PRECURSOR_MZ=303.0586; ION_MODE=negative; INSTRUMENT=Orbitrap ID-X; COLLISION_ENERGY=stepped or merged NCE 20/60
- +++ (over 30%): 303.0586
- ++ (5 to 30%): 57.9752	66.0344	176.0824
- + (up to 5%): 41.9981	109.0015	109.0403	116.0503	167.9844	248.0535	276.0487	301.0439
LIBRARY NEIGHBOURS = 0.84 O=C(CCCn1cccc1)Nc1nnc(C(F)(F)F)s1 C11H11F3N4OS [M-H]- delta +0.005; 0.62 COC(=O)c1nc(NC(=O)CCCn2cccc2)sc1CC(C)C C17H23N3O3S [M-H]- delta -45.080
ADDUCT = [M-H]-
CANDIDATE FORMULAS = C12H14ClF5O (+1.8 ppm), C7H14F2N4O5S (+1.9 ppm), C10H11ClF2N6O (+2.6 ppm), C10H8N8O4 (-3.2 ppm), C18H12N2OS (-3.8 ppm); 37 CHNOPSFCl formulas within 5 ppm
FORMULA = C18H12N2OS
FRAGMENTS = 276.0487 C17H10NOS-
DIAGNOSTIC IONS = 41.9981 = cyanate
SMILES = N#Cc1c(-c2cccs2)c2c([nH]c1=O)-c1ccccc1CC2
